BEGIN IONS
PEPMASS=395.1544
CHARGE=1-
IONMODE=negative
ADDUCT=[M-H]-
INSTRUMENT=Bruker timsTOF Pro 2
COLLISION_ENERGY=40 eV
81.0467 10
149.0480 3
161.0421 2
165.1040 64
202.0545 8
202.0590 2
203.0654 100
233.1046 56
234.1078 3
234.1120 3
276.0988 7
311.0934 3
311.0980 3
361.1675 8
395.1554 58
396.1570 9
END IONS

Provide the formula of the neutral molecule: C21H24N4O2S
Top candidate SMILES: CCc1ccc(-c2csc(NC(=O)c3cnn(C4CCOCC4)c3C)n2)cc1
